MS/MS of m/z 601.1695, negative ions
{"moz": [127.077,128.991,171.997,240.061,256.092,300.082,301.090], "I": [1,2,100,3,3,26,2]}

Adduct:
[2M-H]-
Formula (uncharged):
C14H17ClFNO3
Q: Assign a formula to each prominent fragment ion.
171.997 C7H4ClFNO-
Ring/double-bond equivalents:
6
Best-matching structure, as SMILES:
CC(C)C(C)(CC(=O)O)NC(=O)c1ccc(Cl)c(F)c1
Any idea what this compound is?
3-[(4-chloro-3-fluorophenyl)formamido]-3,4-dimethylpentanoic acid
Instrument:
Bruker timsTOF Pro 2
Collision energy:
60 eV
Collision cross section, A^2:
235.7
